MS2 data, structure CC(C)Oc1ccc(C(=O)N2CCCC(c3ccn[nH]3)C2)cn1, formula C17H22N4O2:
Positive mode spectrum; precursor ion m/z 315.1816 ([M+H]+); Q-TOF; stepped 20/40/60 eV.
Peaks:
81.0459|3 C4H5N2+, 83.0615|3 C4H7N2+, 94.0299|19 C5H4NO+, 122.0248|100 C6H4NO2+, 123.0928|4 C7H11N2+, 135.0926|3 C8H11N2+, 152.1194|65 C8H14N3+, 164.0717|8 C9H10NO2+, 178.0989|9 C9H12N3O+, 273.1354|96 C14H17N4O2+, 315.1828|36 C17H23N4O2+
